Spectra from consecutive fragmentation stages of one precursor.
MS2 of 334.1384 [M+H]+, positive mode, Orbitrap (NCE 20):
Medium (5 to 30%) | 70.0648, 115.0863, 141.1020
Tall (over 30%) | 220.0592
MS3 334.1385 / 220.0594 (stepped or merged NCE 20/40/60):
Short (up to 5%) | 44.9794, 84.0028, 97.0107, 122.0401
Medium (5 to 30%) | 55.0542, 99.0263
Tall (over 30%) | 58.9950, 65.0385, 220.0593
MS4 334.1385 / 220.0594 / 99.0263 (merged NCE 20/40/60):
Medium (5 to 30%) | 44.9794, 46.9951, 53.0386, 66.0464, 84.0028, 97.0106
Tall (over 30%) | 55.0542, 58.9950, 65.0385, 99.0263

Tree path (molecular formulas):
C17H21FN3OS+, minus C5H10N2O gives C12H11FNS+
Q: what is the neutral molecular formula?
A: C17H20FN3OS
Q: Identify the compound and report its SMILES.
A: Cc1nc(-c2ccc(F)cc2)sc1C(C)NC(=O)C1CCCN1
